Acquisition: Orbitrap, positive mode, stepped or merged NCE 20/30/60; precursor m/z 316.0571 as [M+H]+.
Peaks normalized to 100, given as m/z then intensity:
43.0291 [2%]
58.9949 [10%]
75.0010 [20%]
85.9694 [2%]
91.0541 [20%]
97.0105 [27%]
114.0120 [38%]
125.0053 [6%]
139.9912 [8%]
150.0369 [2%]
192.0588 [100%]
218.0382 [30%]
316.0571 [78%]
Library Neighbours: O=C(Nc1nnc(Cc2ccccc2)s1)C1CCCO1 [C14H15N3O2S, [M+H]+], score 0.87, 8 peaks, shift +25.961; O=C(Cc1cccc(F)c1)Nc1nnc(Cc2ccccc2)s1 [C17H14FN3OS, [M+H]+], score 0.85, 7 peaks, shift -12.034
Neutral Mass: 315.0500
Formula: C15H13N3OS2
Smiles: C(C(=O)Nc1nnc(Cc2ccccc2)s1)c1cccs1
